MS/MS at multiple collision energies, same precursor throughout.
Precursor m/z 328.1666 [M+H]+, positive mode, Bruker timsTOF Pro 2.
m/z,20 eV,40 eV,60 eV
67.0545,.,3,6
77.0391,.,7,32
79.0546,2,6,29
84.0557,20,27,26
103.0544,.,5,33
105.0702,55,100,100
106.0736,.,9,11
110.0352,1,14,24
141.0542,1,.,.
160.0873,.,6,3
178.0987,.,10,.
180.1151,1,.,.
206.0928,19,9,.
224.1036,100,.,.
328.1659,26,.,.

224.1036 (C10H14N3O3+) dominates at low energy and 105.0702 (C8H9+) at high energy.
What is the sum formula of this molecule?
C18H21N3O3
Predicted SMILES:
CC(c1ccccc1)n1ccc(NC(=O)C2(C(=O)O)CCCC2)n1
Name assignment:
1-{[1-(1-phenylethyl)-1H-pyrazol-3-yl]carbamoyl}cyclopentane-1-carboxylic acid
